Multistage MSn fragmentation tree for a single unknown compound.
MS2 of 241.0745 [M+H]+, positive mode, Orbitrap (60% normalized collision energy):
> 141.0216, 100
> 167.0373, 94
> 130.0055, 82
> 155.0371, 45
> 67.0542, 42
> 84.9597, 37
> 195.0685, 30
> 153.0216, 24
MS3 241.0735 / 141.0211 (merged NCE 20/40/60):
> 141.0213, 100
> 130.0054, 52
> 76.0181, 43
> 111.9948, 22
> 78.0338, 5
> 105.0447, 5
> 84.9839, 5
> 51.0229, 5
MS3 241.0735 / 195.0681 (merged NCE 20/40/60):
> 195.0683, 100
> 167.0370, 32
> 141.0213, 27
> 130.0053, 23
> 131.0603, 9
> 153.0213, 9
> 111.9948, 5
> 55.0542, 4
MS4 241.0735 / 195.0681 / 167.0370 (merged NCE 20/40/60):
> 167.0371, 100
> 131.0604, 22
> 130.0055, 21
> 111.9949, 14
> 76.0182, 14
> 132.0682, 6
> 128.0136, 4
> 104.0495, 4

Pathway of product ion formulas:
C11H14ClN2O2+, minus C5H8O2 gives C6H6ClN2+
C11H14ClN2O2+, minus CH2O2 gives C10H12ClN2+, minus C2H4 gives C8H8ClN2+
{"formula": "C11H13ClN2O2", "name": "1-(3-chloropyridin-2-yl)piperidine-3-carboxylic acid", "smiles": "O=C(O)C1CCCN(c2ncccc2Cl)C1"}
